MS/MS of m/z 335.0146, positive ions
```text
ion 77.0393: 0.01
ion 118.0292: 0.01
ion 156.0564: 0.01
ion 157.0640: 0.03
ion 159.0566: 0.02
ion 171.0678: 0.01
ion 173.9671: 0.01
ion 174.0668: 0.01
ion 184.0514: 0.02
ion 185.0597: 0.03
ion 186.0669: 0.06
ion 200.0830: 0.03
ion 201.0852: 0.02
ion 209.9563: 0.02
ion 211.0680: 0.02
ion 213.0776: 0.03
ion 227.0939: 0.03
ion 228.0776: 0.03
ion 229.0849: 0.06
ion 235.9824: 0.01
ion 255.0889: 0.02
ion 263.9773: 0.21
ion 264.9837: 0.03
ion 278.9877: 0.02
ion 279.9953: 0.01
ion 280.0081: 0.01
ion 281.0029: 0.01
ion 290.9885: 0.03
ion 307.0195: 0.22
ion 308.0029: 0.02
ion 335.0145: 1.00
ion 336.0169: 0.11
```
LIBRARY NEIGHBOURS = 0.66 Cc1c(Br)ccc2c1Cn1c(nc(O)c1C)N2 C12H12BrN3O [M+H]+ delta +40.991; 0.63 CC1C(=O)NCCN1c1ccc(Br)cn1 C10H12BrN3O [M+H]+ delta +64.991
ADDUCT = [M+H]+
FORMULA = C13H11BrN4O2
NEUTRAL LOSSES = CO (carbon monoxide) to 307.0195
RDBE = 10
SMILES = CC1Oc2ccc(Nc3ncncc3Br)cc2NC1=O
INSTRUMENT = Bruker timsTOF Pro 2
COLLISION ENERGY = stepped 20/40/60 eV
CCS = 172.8
